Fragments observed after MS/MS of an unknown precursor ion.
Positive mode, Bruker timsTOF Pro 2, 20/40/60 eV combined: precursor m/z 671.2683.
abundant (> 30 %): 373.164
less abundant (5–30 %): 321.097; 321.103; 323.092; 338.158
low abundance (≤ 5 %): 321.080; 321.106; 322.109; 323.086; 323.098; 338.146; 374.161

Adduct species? [2M+H]+. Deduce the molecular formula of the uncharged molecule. C16H21N3O3S. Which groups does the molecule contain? amide; thiophene. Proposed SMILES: Cc1noc(C(NC(=O)C(C)c2ccsc2)C2CCOCC2)n1.
